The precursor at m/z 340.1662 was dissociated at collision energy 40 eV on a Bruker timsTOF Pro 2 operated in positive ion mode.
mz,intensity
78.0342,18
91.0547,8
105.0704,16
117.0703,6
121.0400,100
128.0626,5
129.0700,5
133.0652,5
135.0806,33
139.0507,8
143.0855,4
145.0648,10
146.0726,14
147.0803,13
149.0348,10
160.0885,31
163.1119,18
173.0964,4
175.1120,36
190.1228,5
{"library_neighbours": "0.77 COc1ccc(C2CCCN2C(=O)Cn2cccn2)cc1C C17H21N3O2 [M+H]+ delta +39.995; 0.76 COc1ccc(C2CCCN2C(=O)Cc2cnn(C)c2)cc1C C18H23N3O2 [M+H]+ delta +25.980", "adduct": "[M+H]+", "formula": "C19H21N3O3", "fragments": "175.1120 C12H15O+, 135.0806 C9H11O+, 121.0400 C6H5N2O+", "diagnostic_ions": "91.0547 = benzyl/tropylium", "smiles": "COc1ccc2c(c1)C(C)CN(C(=O)c1ccc(C(N)=O)cn1)CC2"}
